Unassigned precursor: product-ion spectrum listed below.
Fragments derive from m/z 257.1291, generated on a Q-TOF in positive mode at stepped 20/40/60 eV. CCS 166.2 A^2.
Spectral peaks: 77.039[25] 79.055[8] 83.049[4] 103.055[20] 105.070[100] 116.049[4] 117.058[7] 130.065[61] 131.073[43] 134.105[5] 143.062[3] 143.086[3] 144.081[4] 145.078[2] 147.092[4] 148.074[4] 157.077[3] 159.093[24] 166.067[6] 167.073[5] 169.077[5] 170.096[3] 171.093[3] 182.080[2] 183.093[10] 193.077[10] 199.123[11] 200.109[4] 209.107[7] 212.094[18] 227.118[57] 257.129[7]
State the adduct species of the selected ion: [M+H-CH3OH]+. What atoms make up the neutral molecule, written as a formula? C16H20N2O3. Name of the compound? 5-(4-methoxyoxan-4-yl)-3-[(2-methylphenyl)methyl]-1,2,4-oxadiazole. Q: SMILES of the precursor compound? COC1(c2nc(Cc3ccccc3C)no2)CCOCC1.
